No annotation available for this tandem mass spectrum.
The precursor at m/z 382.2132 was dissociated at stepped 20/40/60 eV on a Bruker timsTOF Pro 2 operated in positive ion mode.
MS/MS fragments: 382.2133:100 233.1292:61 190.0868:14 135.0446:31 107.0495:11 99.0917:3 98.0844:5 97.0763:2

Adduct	[M+H]+
Formula	C22H27N3O3
Smiles	Cc1cccc(C)c1NC(=O)CN1CCN(Cc2ccc(C(=O)O)cc2)CC1
